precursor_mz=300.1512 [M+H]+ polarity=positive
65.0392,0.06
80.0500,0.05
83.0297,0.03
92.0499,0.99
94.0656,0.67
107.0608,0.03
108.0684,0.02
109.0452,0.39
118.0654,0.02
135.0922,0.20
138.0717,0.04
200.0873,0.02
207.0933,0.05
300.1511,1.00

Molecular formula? C17H18FN3O. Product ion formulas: 207.0933 C11H12FN2O+; 135.0922 C8H11N2+; 109.0452 C7H6F+; 94.0656 C6H8N+; 92.0499 C6H6N+. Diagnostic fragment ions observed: 109.0452 = fluorobenzyl. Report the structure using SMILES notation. c1cc(CN2CCC(NCc3cccnc3)C2=O)ccc1F. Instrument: Bruker timsTOF Pro 2. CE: stepped 20/40/60 eV. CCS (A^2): 164.7.
